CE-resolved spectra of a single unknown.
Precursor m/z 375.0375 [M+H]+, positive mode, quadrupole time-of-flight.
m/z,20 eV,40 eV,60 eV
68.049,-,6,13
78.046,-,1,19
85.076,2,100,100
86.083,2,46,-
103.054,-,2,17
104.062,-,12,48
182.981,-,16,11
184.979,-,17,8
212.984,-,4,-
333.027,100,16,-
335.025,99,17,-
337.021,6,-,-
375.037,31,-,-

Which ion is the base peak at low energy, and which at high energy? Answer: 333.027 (C12H18BrN2O2S+) and 85.076 (C4H9N2+), respectively.
1. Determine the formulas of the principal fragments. 333.027 C12H18BrN2O2S+, 182.981 C8H8Br+, 104.062 C8H8+, 103.054 C8H7+, 86.083 C4H10N2+, 85.076 C4H9N2+, 68.049 C4H6N+
2. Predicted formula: C14H19BrN2O3S
3. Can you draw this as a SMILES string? CC(=O)N1CCN(S(=O)(=O)c2cc(C)c(C)cc2Br)CC1
4. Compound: 1-[4-(2-bromo-4,5-dimethylbenzenesulfonyl)piperazin-1-yl]ethan-1-one
